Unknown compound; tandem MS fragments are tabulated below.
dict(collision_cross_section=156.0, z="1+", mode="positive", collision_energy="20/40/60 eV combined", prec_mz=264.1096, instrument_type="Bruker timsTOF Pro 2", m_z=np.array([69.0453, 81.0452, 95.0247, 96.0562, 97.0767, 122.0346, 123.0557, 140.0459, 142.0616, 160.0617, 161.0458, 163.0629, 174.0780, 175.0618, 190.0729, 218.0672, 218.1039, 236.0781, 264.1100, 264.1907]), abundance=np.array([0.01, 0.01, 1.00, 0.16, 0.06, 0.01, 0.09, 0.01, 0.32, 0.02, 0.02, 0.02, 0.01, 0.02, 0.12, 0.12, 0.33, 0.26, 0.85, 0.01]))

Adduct [M+H]+ -> M = 264.1096 - 1.0073 = 263.1023 Da
A 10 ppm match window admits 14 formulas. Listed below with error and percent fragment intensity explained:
C11H13N5O3 +1.8 ppm, 100%
C8H14FN5O4 -2.5 ppm, 92%
C9H18N3O4P -4.4 ppm, 99%
C9H10FN9 -7.6 ppm, 82%
Coverage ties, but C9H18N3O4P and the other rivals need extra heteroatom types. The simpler C11H13N5O3 is right (+1.8 ppm; RDBE 8).
Observed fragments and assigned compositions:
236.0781 C9H10N5O3+, loss of ethylene (C2H4)
218.1039 C10H12N5O+, loss of formic acid (or H2O + CO) (CH2O2)
218.0672 C9H8N5O2+, loss of C2H6O
190.0729 C8H8N5O+, loss of C3H6O2 (methyl acetate or propionic acid)
142.0616 C5H8N3O2+, loss of C6H6N2O
123.0557 C6H7N2O+, loss of C5H7N3O2
97.0767 C5H9N2+, loss of C6H5N3O3
96.0562 C4H6N3+, loss of C7H8N2O3
95.0247 C4H3N2O+, loss of C7H11N3O2
Fragment-to-structure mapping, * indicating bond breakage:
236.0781 *n1nccc1C(=O)Nc1cnn(CC(=O)O)c1
218.1039 *Cn1cc(NC(=O)c2ccnn2CC)cn1
218.0672 *C(=O)Cn1cc(NC(=O)c2ccnn2*)cn1
142.0616 *Nc1cnn(CC(=O)O)c1
The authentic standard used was 2-[4-(1-ethyl-1H-pyrazole-5-amido)-1H-pyrazol-1-yl]acetic acid, C11H13N5O3, SMILES CCn1nccc1C(=O)Nc1cnn(CC(=O)O)c1.
